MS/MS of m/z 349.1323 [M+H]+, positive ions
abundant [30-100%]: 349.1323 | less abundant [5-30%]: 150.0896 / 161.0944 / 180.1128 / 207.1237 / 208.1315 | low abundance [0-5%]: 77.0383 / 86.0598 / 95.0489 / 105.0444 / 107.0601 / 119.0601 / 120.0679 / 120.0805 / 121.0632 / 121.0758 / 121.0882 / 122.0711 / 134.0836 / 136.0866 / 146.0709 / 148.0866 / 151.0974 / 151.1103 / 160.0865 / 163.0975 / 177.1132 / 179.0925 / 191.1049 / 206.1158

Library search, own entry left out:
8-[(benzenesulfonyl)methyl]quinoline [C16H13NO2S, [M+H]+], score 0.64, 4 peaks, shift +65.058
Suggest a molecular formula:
C16H20N4O3S
Give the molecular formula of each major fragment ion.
208.1315 C10H16N4O+; 207.1237 C10H15N4O+; 180.1128 C9H14N3O+; 161.0944 C9H11N3+; 150.0896 C7H10N4+
Functional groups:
sulfonamide, benzene ring, morpholine, pyrimidine
2D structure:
Cc1cc(N2CCOCC2)nc(CNS(=O)(=O)c2ccccc2)n1
MS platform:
Orbitrap ID-X
Collision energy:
stepped or merged NCE 20/45/60
